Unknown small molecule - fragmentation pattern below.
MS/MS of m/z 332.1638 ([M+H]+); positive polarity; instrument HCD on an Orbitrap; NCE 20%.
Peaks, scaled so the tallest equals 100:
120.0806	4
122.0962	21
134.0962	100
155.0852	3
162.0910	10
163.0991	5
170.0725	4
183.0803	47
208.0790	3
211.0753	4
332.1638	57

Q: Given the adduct [M+H]+, what is the neutral mass? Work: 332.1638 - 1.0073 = 331.1565 Da.
Note: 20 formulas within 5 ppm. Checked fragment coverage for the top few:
C12H19F2N7O2 -0.9 ppm, 97%
C22H21NO2 -2.1 ppm, 99%
C13H23FN5O2P -2.5 ppm, 97%
C15H18FN7O +2.5 ppm, 97%
Going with C22H21NO2 here - most fragments fit it, -2.1 ppm off, RDBE 13.
Reading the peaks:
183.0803 C13H11O+, loss of C9H11NO
170.0725 C12H10O+, loss of C10H12NO
163.0991 C10H13NO+, loss of C12H9O
162.0910 C10H12NO+, loss of C12H10O
134.0962 C9H12N+, loss of C13H10O2
122.0962 C8H12N+, loss of C14H10O2
120.0806 C8H10N+, loss of C14H12O2
Bond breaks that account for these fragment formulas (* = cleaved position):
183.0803 *COc1ccc(-c2ccccc2)cc1
170.0725 *Oc1ccc(-c2ccccc2)cc1
163.0991 *CC(=O)Nc1cccc(C)c1C
162.0910 *CC(=O)Nc1cccc(C)c1C
It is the C22H21NO2 compound drawn as Cc1cccc(NC(=O)COc2ccc(-c3ccccc3)cc2)c1C.
